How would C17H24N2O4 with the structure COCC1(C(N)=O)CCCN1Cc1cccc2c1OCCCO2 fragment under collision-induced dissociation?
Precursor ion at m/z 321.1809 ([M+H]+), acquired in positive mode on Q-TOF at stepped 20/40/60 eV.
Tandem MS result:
productMz <- c(77.039, 79.054, 91.054, 105.034, 107.050, 114.092, 115.055, 117.070, 123.044, 135.045, 163.076, 276.160, 321.181)
height <- c(10, 6, 4, 3, 6, 2, 3, 5, 4, 33, 100, 6, 28)
CCS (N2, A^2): 171.6
